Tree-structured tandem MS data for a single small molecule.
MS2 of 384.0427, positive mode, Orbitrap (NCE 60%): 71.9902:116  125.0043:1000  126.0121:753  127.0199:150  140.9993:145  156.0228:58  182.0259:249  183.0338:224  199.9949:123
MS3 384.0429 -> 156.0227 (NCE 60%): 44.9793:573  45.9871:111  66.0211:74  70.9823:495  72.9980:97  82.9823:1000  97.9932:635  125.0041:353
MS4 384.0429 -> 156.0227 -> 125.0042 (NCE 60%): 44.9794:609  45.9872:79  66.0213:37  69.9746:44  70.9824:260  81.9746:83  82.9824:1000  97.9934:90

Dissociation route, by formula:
C13H14N5O5S2+ -(C8H8N2O4S)-> C5H6N3OS+ -(CH3O)-> C4H3N3S+
Adduct	[M+H]+
Formula	C13H13N5O5S2
Class	Organoheterocyclic compounds > Lactams > Beta lactams
Smiles	CON=C(C(=O)NC1C(=O)N2C(C(=O)O)=CCSC12)c1csc(N)n1
Name	ceftizoxime
